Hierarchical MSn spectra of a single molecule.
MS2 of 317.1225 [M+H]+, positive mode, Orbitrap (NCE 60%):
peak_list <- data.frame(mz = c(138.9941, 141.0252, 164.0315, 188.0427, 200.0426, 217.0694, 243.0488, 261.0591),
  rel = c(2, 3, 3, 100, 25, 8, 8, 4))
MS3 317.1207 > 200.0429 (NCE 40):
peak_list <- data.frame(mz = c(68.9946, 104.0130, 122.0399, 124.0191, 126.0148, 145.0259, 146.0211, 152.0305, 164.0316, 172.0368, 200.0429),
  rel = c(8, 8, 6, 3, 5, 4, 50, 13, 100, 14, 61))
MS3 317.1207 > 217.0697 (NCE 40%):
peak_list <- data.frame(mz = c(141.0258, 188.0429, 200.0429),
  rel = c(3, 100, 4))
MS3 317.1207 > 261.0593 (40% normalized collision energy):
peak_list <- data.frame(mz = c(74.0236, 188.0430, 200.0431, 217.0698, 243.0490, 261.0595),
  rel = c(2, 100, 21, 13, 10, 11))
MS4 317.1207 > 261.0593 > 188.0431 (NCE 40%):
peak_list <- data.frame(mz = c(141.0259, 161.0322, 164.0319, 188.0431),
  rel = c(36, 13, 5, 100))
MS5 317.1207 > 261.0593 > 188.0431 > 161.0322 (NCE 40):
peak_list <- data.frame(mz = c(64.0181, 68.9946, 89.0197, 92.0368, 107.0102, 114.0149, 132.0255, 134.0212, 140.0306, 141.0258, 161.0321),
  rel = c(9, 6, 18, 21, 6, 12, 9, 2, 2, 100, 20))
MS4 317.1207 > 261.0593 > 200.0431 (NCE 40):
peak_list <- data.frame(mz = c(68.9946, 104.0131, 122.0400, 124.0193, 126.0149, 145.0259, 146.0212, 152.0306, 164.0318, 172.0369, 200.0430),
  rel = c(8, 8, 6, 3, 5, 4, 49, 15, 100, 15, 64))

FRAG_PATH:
C13H16F3N4O2+ -(C5H11NO2)-> C8H5F3N3+
C13H16F3N4O2+ -(C5H8O2)-> C8H8F3N4+
C13H16F3N4O2+ -(C4H8)-> C9H8F3N4O2+ -(C2H3NO2)-> C7H5F3N3+ -(CHN)-> C6H4F3N2+
C13H16F3N4O2+ -(C4H8)-> C9H8F3N4O2+ -(CH3NO2)-> C8H5F3N3+
{"formula": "C13H15F3N4O2", "smiles": "CC(C)(C)OC(=O)NCc1nnc2cc(C(F)(F)F)ccn12"}
